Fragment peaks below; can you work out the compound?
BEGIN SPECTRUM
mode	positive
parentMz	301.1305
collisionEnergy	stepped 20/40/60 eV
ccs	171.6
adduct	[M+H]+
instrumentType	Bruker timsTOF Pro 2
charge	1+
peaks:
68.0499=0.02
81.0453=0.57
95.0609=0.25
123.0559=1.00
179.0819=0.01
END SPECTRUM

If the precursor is [M+H]+, then M = 301.1305 - 1.0073 = 300.1232 Da.
Of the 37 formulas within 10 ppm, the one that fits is C15H16N4O3 (+3.3 ppm, RDBE 10).
Assign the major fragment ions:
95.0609 C5H7N2+, loss of C10H10N2O3
81.0453 C4H5N2+, loss of C11H12N2O3
Annotation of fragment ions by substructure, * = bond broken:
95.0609 *CCc1c[nH]cn1
81.0453 *Cc1c[nH]cn1
Identified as COc1ccc(-c2noc(CCc3c[nH]cn3)n2)c(OC)c1 (molecular formula C15H16N4O3).
